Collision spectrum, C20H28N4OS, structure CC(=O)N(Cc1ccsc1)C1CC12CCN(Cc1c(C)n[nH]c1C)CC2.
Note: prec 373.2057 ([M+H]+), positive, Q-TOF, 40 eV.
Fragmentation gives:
major [above 30% of base peak] | 265.137 [C14H21N2OS+], 109.076 [C6H9N2+], 97.011 [C5H5S+]
moderate [5-30%] | 236.111 [C13H18NOS+], 168.048 [C8H10NOS+], 126.038 [C6H8NS+], 110.097 [C7H12N+], 108.081 [C7H10N+]
minor [below 5%] | 267.136, 223.126 [C12H19N2S+], 206.101 [C12H16NS+]
CCS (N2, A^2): 190.5
